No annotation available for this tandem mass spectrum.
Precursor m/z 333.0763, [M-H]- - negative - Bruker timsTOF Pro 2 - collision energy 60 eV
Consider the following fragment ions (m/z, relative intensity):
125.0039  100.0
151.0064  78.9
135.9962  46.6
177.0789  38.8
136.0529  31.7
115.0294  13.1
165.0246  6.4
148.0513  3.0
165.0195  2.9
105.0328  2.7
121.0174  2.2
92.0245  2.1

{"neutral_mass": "334.0833", "fragments": "177.0789 C8H9N4O-", "formula": "C15H15ClN4O3", "smiles": "Cc1nn(-c2cccc(Cl)c2)nc1C(=O)N1CCCC1C(=O)O"}
